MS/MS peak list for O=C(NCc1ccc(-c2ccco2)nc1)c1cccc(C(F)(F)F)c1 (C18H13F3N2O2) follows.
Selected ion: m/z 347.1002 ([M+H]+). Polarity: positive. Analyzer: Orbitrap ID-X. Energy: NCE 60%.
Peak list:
mz  relative abundance
158.0596  999
130.0647  878
173.0206  736
159.0674  129
131.0725  125
131.0487  107
155.0298  98
347.1000  91
145.0756  91
103.0538  90
145.0256  82
118.0647  71
